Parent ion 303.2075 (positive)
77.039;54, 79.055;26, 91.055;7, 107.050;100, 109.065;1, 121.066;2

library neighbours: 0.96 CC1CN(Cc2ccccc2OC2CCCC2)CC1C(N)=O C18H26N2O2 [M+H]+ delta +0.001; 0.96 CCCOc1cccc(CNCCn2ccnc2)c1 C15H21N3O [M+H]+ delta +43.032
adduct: [M+H]+
neutral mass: 302.1994
formula: C18H26N2O2
fragments: 107.050 C7H7O+; 91.055 C7H7+; 79.055 C6H7+; 77.039 C6H5+
smiles: CC(C)Oc1ccccc1CN1CCCC1C(=O)NC1CC1
name: N-cyclopropyl-1-{[2-(propan-2-yloxy)phenyl]methyl}pyrrolidine-2-carboxamide
instrument: Bruker timsTOF Pro 2
collision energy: 60 eV
ccs: 170.6
